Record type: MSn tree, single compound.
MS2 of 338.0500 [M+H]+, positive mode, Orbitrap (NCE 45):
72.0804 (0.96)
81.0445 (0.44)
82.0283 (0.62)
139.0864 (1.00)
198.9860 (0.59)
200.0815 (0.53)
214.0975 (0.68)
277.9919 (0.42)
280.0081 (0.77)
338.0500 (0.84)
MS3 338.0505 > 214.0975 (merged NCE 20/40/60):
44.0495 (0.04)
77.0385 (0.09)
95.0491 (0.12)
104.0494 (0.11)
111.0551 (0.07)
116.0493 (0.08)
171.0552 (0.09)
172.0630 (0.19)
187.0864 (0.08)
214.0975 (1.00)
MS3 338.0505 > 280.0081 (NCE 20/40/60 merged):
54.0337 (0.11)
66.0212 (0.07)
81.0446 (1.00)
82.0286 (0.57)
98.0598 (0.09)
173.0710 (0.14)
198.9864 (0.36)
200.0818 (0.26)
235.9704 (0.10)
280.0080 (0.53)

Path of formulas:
C14H17BrN3O2+ -(C2H5BrO)-> C12H12N3O+
C14H17BrN3O2+ -(C3H6O)-> C11H11BrN3O+
formula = C14H16BrN3O2
smiles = c1(Oc2cc(N(C)CC(C)O)ncn2)ccccc1Br
